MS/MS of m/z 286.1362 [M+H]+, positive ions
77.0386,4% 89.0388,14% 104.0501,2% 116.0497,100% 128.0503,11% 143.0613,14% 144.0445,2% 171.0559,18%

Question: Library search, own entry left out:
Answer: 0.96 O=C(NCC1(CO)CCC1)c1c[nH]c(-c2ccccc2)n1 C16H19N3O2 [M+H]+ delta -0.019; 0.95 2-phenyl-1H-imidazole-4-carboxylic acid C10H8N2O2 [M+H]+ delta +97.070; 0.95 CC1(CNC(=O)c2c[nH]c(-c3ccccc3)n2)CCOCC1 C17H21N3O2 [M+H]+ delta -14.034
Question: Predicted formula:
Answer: C16H16FN3O
Question: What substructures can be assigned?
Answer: amide, benzene ring, piperidine, pyrrolidine, imidazole
Question: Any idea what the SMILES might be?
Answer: O=C(c1c[nH]c(-c2ccccc2)n1)N1CC2C(CF)C2C1
Question: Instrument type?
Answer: Bruker timsTOF Pro 2
Question: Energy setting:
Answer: 60 eV
Question: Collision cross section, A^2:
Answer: 171.6
